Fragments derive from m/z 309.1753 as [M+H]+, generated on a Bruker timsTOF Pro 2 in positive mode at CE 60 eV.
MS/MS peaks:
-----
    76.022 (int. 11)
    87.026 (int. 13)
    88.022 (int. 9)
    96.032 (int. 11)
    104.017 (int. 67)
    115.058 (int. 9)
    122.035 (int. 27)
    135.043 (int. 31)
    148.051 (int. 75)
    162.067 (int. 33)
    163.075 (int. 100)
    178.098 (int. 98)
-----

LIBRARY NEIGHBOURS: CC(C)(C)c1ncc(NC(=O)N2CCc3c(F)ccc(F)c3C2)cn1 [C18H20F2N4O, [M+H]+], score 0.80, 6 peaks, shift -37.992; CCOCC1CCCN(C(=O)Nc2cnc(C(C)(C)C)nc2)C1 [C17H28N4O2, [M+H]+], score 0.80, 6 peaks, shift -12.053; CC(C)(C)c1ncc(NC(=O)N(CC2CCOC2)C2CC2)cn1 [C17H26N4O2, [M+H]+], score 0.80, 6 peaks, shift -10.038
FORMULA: C15H24N4OS
FRAGMENTS: 178.098 C9H12N3O+, 163.075 C8H9N3O+, 148.051 C7H6N3O+
NAME: N-(6-tert-butylpyridazin-3-yl)-5-methyl-1,4-thiazepane-4-carboxamide
SMILES: C1CSCCN(C(=O)Nc2ccc(C(C)(C)C)nn2)C1C
